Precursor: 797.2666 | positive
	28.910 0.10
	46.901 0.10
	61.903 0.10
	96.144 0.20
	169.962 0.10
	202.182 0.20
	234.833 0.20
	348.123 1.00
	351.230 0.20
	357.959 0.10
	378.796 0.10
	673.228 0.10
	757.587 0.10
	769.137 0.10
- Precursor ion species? [2M+Na]+
- Which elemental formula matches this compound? C17H26ClN3O3S
- Give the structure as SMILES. Cc1cccc(Cl)c1N1CCN(S(=O)(=O)N(C)C2CCOCC2)CC1
- Known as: 4-(2-chloro-6-methylphenyl)-N-methyl-N-(oxan-4-yl)piperazine-1-sulfonamide
- Which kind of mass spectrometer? Bruker timsTOF Pro 2
- Collision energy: 60 eV
- CCS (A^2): 274.6
